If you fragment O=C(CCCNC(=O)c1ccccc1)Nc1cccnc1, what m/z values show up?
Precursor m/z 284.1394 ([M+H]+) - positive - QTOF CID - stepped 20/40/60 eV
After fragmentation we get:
m/z  intensité  attribution
105.035  100  C7H5O+
77.040  35  C6H5+
284.140  21  C16H18N3O2+
95.061  18  C5H7N2+
163.089  6  C9H11N2O+
162.104  6  C9H12N3+
